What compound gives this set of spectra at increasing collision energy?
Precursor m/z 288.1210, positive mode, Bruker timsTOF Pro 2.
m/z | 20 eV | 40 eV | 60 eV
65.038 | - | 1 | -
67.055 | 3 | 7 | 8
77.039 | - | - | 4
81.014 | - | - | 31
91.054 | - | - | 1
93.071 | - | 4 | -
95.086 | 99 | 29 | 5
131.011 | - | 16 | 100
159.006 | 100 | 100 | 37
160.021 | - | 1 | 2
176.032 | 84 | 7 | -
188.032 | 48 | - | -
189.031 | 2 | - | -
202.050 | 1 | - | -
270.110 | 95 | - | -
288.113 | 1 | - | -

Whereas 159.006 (C7H2F3O+) is the most intense fragment under gentle conditions, 131.011 (C6H2F3+) prevails under harsh ones.
1. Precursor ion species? [M+H]+
2. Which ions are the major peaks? 270.110 C14H15F3NO+; 188.032 C8H5F3NO+; 176.032 C7H5F3NO+; 159.006 C7H2F3O+; 131.011 C6H2F3+; 95.086 C7H11+
3. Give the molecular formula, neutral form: C14H16F3NO2
4. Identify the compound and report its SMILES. O=C(NCC(O)C1CCCC1)c1cc(F)c(F)c(F)c1
